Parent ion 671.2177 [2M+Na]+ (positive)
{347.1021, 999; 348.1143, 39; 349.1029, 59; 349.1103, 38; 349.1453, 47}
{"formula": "C15H20N2O4S", "instrument": "Bruker timsTOF Pro 2", "collision_energy": "20 eV", "ccs": "252.4"}
